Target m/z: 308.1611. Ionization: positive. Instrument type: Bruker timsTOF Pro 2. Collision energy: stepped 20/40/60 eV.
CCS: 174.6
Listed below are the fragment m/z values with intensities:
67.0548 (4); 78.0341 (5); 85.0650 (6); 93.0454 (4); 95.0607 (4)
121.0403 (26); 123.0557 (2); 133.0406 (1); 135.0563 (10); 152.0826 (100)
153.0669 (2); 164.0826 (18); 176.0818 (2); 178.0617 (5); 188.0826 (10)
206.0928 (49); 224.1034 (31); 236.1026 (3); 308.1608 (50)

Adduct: [M+H]+
Neutral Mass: 307.1532
Formula: C15H21N3O4
Fragments: 224.1034 C10H14N3O3+, 206.0928 C10H12N3O2+, 188.0826 C10H10N3O+, 164.0826 C8H10N3O+, 152.0826 C7H10N3O+, 135.0563 C7H7N2O+, 121.0403 C6H5N2O+, 85.0650 C5H9O+
Rdbe: 7
Smiles: CNC(=O)c1ccc(NC(=O)CCOC2CCOCC2)nc1
